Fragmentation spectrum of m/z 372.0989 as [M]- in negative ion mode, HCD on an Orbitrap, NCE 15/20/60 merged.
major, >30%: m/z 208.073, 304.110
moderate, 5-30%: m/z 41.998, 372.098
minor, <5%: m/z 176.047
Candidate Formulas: C9H18F5N4O4P (-0.6 ppm), C18H17ClN4O3 (-1.5 ppm), C13H26Cl2N4S2 (+2.0 ppm), C19H20N2O2S2 (+4.7 ppm); 69 CHNOPSFCl formulas within 5 ppm
Formula: C18H17ClN4O3
Fragments: 176.047 C8H6N3O2-, 41.998 CNO-
Name: 2-{3-[3-(4-CHLOROPHENYL)-1,2,4-OXADIAZOL-5-YL]-2-OXO-1,2-DIHYDROPYRIDIN-1-YL}-N-(PROPAN-2-YL)ACETAMIDE
Smiles: CC(C)NC(=O)Cn1cccc(-c2nc(-c3ccc(Cl)cc3)no2)c1=O
